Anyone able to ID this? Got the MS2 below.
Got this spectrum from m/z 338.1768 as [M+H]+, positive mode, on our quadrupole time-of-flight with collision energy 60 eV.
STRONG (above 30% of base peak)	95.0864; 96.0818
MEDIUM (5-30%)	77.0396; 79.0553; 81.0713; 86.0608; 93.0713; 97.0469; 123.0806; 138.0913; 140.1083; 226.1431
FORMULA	C18H24FNO4
SMILES	O=C(O)CCC1CCCN(C(=O)CCCOc2ccccc2F)C1
